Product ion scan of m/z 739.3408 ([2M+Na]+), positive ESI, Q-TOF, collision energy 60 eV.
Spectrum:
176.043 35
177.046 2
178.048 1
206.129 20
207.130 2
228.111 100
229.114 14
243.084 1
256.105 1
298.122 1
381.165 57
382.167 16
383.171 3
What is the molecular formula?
C17H22N6O3
What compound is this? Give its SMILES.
CCc1cc(O)nc(CN2CCCC2c2nc(C(=O)NC3CC3)no2)n1
